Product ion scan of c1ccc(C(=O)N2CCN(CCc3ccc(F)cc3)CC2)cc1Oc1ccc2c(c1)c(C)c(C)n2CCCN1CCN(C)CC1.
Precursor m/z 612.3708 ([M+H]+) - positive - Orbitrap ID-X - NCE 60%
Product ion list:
[252.139,100] "C17H18NO+"
[278.118,63]
[70.065,54] "C4H8N+"
[113.107,40] "C6H13N2+"
[98.084,38] "C5H10N2+"
[280.134,33] "C18H18NO2+"
[250.123,17] "C17H16NO+"
[111.091,16] "C6H11N2+"
[141.139,16] "C8H17N2+"
[159.104,12]
[176.107,9] "C11H14NO+"
[96.081,9] "C6H10N+"
[157.088,7]
[144.081,7] "C10H10N+"
[237.116,7]
[97.076,6] "C5H9N2+"
